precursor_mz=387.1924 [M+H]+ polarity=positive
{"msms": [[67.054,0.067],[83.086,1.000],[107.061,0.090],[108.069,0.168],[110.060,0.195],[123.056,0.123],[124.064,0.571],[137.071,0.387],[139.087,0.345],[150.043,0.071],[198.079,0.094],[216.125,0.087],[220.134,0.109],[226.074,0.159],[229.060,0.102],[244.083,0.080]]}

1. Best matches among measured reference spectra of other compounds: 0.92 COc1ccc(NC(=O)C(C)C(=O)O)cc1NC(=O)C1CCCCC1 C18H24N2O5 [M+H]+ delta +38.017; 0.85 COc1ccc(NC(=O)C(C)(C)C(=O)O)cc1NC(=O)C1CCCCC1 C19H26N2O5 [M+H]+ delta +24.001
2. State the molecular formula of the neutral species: C21H26N2O5
3. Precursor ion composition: C21H27N2O5+
4. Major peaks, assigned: 139.087 C7H11N2O+; 137.071 C7H9N2O+; 83.086 C6H11+
5. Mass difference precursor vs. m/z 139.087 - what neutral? C14H16O4
6. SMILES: COc1ccc(NC(=O)C2(C(=O)O)CC=CC2)cc1NC(=O)C1CCCCC1
7. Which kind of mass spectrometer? Bruker timsTOF Pro 2
8. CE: 60 eV
9. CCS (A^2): 202.2
